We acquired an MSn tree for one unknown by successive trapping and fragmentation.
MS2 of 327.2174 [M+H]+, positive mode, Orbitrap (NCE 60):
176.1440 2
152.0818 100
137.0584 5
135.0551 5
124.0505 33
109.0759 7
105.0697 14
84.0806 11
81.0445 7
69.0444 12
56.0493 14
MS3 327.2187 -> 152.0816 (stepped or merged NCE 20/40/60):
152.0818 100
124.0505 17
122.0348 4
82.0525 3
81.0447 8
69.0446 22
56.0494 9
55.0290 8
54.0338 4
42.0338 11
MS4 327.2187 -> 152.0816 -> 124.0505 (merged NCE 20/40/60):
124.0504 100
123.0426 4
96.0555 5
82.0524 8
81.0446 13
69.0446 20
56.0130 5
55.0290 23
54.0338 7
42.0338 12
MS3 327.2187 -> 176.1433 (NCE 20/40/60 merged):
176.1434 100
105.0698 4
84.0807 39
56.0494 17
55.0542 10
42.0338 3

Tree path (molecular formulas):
C19H27N4O+ -(C12H17N)-> C7H10N3O+ -(C2H4)-> C5H6N3O+
C19H27N4O+ -(C7H9N3O)-> C12H18N+
{"formula": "C19H26N4O", "smiles": "CCc1nn(C)cc1NC(=O)N1CCC(c2ccccc2C)CC1"}
